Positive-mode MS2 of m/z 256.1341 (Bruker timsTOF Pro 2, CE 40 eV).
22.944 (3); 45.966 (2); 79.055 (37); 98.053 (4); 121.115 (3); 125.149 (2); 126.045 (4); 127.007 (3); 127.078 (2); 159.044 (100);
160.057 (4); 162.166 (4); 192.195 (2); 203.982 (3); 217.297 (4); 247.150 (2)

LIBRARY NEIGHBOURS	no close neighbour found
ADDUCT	[M+H-NH3]+
FORMULA	C16H20N2O2
PRECURSOR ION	C16H18NO2+
FRAGMENTS	159.044 C10H7O2+; 79.055 C6H7+
SMILES	Cc1ccc2oc(C(=O)N3CCC(C)(N)CC3)cc2c1
NAME	4-methyl-1-(5-methyl-1-benzofuran-2-carbonyl)piperidin-4-amine
